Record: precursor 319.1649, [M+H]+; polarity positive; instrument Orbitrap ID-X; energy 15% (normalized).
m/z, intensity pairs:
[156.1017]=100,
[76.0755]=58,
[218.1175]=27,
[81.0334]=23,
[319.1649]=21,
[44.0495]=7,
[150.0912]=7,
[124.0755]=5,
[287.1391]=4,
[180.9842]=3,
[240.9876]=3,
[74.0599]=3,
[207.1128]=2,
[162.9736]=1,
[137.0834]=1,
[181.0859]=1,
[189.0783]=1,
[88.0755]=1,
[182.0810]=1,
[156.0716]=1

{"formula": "C17H22N2O4", "smiles": "CCOc1ccc(NC(=O)N(CCOC)Cc2ccoc2)cc1"}
